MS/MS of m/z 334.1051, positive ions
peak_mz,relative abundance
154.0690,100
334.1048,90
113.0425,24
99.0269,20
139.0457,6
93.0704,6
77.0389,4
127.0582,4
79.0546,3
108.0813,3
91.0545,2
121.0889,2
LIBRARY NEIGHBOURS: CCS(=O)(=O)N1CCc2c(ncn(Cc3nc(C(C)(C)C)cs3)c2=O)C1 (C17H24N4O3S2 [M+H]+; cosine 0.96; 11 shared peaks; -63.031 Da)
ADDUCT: [M+H]+
NEUTRAL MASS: 333.0970
FORMULA: C16H19N3OS2
SMILES: CCc1cc2c(=O)n(Cc3nc(C(C)(C)C)cs3)cnc2s1
INSTRUMENT: Bruker timsTOF Pro 2
COLLISION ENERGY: 20/40/60 eV combined
CCS: 180.1
